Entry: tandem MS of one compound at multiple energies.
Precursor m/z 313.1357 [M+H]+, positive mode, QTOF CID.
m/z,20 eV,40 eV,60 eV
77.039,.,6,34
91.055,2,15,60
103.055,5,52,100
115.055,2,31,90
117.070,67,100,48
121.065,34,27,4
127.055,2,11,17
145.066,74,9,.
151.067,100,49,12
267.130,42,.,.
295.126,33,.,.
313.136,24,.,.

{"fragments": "295.126 C18H16FN2O+; 267.130 C17H16FN2+; 151.067 C8H8FN2+; 117.070 C9H9+; 77.039 C6H5+", "formula": "C18H17FN2O2", "smiles": "c1cccc(CC(O)Cc2nc(-c3ccc(C)cc3F)no2)c1"}
